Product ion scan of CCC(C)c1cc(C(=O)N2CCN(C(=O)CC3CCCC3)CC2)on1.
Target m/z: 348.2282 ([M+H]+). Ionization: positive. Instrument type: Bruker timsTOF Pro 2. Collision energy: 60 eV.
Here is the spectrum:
87.092:100[C4H11N2+] 68.013:76[C3H2NO+] 83.086:62[C6H11+] 113.072:30[C5H9N2O+] 124.076:26[C7H10NO+] 139.051:23[C6H7N2O2+] 70.065:22[C4H8N+] 72.045:19[C3H6NO+] 85.076:19[C4H9N2+] 98.060:13[C5H8NO+] 165.066:9[C8H9N2O2+] 68.050:7[C4H6N+]
Ion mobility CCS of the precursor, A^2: 197.5
